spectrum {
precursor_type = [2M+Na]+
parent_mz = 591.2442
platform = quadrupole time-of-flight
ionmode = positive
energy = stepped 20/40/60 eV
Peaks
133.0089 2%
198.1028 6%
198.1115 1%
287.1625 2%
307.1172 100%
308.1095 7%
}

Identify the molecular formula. C15H16N4O2
For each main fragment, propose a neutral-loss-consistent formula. 307.1172 C15H16N4NaO2+; 198.1028 C12H12N3+
Note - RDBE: 10
Detected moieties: amide, benzene ring, imidazole
2D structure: CC(C)n1c(NC(=O)Cc2ccon2)nc2ccccc21
